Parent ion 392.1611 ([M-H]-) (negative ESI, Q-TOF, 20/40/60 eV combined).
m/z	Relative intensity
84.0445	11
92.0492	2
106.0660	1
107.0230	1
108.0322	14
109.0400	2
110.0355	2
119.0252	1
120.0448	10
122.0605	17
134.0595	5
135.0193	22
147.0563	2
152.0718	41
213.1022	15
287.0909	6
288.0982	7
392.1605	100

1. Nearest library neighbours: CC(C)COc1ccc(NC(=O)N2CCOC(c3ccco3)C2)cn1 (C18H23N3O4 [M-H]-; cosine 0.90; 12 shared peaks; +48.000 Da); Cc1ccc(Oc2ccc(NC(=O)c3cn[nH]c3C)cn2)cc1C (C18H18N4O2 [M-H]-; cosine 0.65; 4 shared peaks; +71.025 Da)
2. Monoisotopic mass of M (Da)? 393.1689
3. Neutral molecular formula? C22H23N3O4
4. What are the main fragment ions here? 152.0718 C8H10NO2-, 135.0193 C6H3N2O2-, 122.0605 C7H8NO-
5. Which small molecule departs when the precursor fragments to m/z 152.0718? C14H12N2O2
6. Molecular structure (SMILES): O=C(Nc1ccc(OCCc2ccccc2)nc1)N1CCOC(c2ccco2)C1
